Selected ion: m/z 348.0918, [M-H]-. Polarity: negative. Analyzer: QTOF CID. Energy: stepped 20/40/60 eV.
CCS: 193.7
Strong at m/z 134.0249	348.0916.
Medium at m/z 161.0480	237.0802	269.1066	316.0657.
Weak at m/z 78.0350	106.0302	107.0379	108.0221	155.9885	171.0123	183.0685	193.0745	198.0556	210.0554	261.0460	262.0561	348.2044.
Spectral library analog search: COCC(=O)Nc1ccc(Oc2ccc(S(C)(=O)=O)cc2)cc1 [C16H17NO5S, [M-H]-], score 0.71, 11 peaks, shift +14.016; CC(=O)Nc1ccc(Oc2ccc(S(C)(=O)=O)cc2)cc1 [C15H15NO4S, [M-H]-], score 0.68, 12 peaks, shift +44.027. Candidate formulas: C12H18Cl2FN7 (+1.7 ppm), C17H19NO5S (+2.0 ppm), C13H21FN3O3PS (-9.9 ppm); 85 CHNOPSFCl formulas within 10 ppm. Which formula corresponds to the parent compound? C17H19NO5S. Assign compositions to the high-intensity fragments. 316.0657 C16H14NO4S-, 161.0480 C9H7NO2-, 134.0249 C7H4NO2-. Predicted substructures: amide, sulfone, methoxy, benzene ring. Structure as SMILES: COC(C)C(=O)Nc1ccc(Oc2ccc(S(C)(=O)=O)cc2)cc1.
